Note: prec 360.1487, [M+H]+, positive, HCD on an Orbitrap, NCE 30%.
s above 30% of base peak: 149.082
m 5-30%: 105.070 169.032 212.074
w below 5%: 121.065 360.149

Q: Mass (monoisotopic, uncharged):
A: 359.1416
Q: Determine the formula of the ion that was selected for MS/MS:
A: C17H22N5O2S+
Q: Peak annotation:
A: 212.074 C10H14NO2S+, 169.032 C8H9O2S+, 149.082 C7H9N4+, 105.070 C8H9+
Q: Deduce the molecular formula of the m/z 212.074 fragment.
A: C10H14NO2S+
Q: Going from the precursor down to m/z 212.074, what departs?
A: C7H8N4
Q: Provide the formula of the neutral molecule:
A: C17H21N5O2S
Q: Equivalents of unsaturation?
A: 10
Q: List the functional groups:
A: sulfonamide; benzene ring; pyrazole
Q: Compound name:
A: N,N-dimethyl-3-[1-({2-methylpyrazolo[1,5-a]pyrazin-4-yl}amino)ethyl]benzene-1-sulfonamide
Q: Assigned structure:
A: Cc1cc2c(NC(C)c3cccc(S(=O)(=O)N(C)C)c3)nccn2n1
